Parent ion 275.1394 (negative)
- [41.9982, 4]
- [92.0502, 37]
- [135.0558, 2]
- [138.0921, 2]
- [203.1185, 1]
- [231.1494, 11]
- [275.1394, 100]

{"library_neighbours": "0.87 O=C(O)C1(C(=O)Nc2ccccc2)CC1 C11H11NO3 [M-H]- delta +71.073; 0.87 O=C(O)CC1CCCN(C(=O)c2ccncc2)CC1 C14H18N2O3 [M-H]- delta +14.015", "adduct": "[M-H]-", "candidate_formulas": "C10H21ClN6O (+0.5 ppm), C9H21N6O2P (+1.1 ppm), C15H20N2O3 (-2.6 ppm), C8H17FN8O2 (+3.0 ppm), C15H23ClF2 (+3.8 ppm); 7 CHNOPSFCl formulas within 5 ppm", "formula": "C15H20N2O3", "neutral_losses": "CO2 (carbon dioxide) to 231.1494", "smiles": "Cc1cc(C(=O)N2CCC(CCC(=O)O)CC2)ccn1", "instrument": "Orbitrap ID-X, MSn scans merged into one pseudo-MS2", "collision_energy": "stepped or merged NCE 20/40/45/60"}
